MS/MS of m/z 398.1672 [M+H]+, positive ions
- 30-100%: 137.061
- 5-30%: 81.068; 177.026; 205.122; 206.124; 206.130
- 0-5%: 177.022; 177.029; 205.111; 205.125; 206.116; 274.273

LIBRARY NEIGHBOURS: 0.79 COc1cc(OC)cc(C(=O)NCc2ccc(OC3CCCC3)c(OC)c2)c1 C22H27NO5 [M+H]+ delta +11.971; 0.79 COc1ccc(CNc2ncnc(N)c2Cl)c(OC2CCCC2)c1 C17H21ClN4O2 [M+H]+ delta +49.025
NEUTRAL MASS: 397.1613
FORMULA: C19H22F3N3O3
FRAGMENTS: 205.122 C13H17O2+, 81.068 C6H9+
GROUPS: amide; methoxy; benzene ring; pyrazole; trifluoromethyl
SMILES: COc1ccc(CNC(=O)c2cnn(CC(F)(F)F)c2)cc1OC1CCCC1
INSTRUMENT: Bruker timsTOF Pro 2
COLLISION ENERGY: 40 eV
CCS: 208.0
